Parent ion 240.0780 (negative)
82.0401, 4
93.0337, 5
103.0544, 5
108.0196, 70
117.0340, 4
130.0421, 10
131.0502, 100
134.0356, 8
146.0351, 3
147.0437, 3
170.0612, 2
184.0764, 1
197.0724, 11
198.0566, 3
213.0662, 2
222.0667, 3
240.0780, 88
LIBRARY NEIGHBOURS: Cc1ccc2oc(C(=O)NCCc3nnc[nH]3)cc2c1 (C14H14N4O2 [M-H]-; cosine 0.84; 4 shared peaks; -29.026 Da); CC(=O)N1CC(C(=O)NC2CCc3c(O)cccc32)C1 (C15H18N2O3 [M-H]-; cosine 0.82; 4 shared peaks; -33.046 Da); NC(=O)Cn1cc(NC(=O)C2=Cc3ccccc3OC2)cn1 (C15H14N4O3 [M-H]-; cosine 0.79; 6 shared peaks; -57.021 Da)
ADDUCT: [M-H]-
NEUTRAL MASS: 241.0851
FORMULA: C13H11N3O2
FRAGMENTS: 197.0724 C12H9N2O-, 131.0502 C9H7O-, 108.0196 C4H2N3O-
NEUTRAL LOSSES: CHNO (isocyanic acid) to 197.0724
SMILES: O=C(Nc1cc[nH]n1)C1=Cc2ccccc2OC1
INSTRUMENT: Bruker timsTOF Pro 2
COLLISION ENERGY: 20/40/60 eV combined
CCS: 152.4
